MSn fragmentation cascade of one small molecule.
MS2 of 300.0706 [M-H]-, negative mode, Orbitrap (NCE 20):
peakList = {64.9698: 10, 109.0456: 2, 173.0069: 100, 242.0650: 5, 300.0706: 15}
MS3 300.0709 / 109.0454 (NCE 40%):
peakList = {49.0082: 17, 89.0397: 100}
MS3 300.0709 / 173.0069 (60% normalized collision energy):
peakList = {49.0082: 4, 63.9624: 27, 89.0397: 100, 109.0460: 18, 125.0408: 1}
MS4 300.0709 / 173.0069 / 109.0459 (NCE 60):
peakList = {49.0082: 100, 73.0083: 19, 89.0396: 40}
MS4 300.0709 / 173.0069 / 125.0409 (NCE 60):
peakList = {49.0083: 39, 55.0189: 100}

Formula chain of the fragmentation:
C13H15FNO4S-, minus C6H9NO4S gives C7H6F-
Best-fit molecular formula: C13H16FNO4S
Structure, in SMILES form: Cc1ccc(F)cc1S(=O)(=O)N(CC(=O)O)CC1CC1
